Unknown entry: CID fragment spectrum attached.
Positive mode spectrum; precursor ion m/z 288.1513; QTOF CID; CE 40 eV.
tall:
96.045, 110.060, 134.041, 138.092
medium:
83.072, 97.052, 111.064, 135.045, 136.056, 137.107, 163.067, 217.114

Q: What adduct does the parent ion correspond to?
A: [M+H]+
Q: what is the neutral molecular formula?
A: C16H18FN3O
Q: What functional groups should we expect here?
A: lactam; tertiary amine; nitrile; benzene ring; piperidine; aryl fluoride
Q: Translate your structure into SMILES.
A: c1cc(C#N)c(CN2CCCC3C(=O)N(C)CC32)cc1F
